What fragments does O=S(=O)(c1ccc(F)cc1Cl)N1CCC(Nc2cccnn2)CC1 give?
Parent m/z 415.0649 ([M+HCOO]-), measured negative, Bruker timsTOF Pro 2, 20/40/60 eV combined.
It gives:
94.040 <3%>
128.991 <11%>
148.087 <11%>
192.954 <22%>
369.059 <100%>
415.066 <3%>
Ion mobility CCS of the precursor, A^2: 187.4
